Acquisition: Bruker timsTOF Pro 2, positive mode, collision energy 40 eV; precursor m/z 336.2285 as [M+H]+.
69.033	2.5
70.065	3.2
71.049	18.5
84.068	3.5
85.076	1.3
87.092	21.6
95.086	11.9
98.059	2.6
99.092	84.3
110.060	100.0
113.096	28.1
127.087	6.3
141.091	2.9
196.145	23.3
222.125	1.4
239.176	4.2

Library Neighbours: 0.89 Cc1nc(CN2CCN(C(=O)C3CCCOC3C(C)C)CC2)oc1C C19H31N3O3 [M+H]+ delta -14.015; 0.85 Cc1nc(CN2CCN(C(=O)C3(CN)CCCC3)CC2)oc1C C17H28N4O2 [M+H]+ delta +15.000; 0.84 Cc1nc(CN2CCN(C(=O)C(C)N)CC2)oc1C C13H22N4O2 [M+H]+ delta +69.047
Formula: C18H29N3O3
Fragments: 196.145 C10H18N3O+; 113.096 C7H13O+; 110.060 C6H8NO+; 99.092 C5H11N2+; 87.092 C4H11N2+
Smiles: CCC1OCCCC1C(=O)N1CCN(Cc2nc(C)c(C)o2)CC1
